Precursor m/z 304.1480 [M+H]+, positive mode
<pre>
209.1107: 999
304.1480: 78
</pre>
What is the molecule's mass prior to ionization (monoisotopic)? 303.1405
What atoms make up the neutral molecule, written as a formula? C16H21N3OS
Which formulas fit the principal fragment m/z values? 209.1107 C11H17N2S+
Which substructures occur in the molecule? tertiary amine, pyridine, piperidine, thiazole
Proposed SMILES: Cc1nc(CN2CCCC(COc3ccncc3)C2)cs1
Which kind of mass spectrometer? Orbitrap ID-X
Collision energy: NCE 15
